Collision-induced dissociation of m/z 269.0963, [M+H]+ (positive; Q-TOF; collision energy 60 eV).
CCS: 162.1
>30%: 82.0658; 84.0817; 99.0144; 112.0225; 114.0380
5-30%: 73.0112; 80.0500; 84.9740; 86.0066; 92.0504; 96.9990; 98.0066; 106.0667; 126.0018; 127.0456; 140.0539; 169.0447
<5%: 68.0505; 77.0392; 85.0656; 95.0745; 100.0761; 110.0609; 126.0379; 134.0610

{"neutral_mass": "268.0882", "candidate_formulas": "C12H16N2O3S (+3.2 ppm), C15H12F4 (+5.6 ppm), C11H19Cl2FN2 (-7.1 ppm); 29 CHNOPSFCl formulas within 10 ppm", "formula": "C12H16N2O3S", "smiles": "CCc1ncc(C(=O)N2CCC(C)(C(=O)O)C2)s1"}
